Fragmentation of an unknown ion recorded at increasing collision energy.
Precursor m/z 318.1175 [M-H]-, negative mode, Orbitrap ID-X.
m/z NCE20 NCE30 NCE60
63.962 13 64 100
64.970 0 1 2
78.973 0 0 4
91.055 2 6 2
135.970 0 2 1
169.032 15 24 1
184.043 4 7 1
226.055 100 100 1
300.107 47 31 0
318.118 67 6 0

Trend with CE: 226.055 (C10H12NO3S-) dominant early, 63.962 (O2S-) dominant late.
1. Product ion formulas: 300.107 C17H18NO2S-, 226.055 C10H12NO3S-, 169.032 C8H9O2S-, 63.962 O2S-
2. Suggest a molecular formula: C17H21NO3S
3. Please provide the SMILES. Cc1cccc(CS(=O)(=O)NCC(O)Cc2ccccc2)c1
